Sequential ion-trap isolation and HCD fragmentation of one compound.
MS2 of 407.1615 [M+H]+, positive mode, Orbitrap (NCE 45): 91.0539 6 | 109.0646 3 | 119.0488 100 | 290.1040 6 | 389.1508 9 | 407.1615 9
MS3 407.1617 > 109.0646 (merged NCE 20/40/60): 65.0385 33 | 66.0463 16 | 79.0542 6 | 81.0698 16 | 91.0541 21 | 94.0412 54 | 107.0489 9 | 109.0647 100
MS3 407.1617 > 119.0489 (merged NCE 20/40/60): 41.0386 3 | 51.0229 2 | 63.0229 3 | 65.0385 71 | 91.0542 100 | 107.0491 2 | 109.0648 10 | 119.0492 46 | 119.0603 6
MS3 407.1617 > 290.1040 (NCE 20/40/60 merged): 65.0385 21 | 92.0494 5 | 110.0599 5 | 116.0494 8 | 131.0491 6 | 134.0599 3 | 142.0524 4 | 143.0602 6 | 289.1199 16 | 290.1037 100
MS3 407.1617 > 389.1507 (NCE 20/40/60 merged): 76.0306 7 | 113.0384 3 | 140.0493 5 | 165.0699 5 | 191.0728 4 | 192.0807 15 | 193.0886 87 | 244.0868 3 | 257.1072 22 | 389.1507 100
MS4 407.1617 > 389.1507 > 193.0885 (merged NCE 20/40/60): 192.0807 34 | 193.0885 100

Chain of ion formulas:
C24H19N6O+ -(C16H12N6)-> C8H7O+
C24H19N6O+ -(H2O)-> C24H17N6+ -(C10H6N5)-> C14H11N+
{"formula": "C24H18N6O", "smiles": "Cc1ccccc1C(=O)Nc1ccc(-c2ccc3nnc(-c4ccccn4)n3n2)cc1"}
